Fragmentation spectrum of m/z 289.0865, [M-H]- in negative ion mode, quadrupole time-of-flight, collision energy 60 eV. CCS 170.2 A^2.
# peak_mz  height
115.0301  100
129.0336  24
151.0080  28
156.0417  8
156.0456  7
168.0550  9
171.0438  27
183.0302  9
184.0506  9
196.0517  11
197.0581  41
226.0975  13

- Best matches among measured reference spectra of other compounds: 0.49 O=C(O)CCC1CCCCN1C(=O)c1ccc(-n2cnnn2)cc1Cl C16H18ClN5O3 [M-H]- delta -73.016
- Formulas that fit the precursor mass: C9H12F2N6O3 (-0.4 ppm), C14H15ClN4O (+1.2 ppm), C11H15F5O3 (-1.2 ppm), C8H19FN2O6S (-3.5 ppm); 49 CHNOPSFCl formulas within 10 ppm
- Give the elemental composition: C14H15ClN4O
- Which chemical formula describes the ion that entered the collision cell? C14H14ClN4O-
- Note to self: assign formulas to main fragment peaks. 226.0975 C13H12N3O-, 196.0517 C11H6N3O-, 184.0506 C10H6N3O-
- Please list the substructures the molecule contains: amide; benzene ring; aryl chloride
- 2D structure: O=C(Nc1ccc(-n2cncn2)c(Cl)c1)C1CCCC1
